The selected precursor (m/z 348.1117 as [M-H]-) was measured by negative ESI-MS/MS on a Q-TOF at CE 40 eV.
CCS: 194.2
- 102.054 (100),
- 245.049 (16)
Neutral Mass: 349.1193
Formula: C17H20ClN3O3
Fragments: 245.049 C13H10ClN2O-; 102.054 C4H8NO2-
Rdbe: 9
Smiles: CCN(CC(=O)O)C(=O)Cc1c(C)nn(-c2ccc(Cl)cc2)c1C
